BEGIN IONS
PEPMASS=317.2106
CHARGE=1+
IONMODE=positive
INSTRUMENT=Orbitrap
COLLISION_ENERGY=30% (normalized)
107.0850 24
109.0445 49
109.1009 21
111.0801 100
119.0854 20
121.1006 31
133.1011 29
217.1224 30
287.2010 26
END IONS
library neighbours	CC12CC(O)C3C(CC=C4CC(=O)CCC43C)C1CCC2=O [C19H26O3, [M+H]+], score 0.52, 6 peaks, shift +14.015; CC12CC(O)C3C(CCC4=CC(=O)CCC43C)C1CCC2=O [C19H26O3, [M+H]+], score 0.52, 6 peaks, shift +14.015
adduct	[M+H-H2O]+
candidate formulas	C15H31ClN4O2 (+1.0 ppm), C20H30O4 (-1.6 ppm), C11H24F2N10 (-4.4 ppm); 9 CHNOPSFCl formulas within 5 ppm
formula	C20H30O4
fragments	287.2010 C19H27O2+; 217.1224 C14H17O2+; 133.1011 C10H13+; 121.1006 C9H13+; 119.0854 C9H11+; 111.0801 C7H11O+; 109.1009 C8H13+; 107.0850 C8H11+
class	Lipids and lipid-like molecules > Prenol lipids
name	Deoxyandrographolide
smiles	CC1=C(CCC2=CCOC2=O)C2(C)CCC(O)C(C)(CO)C2CC1
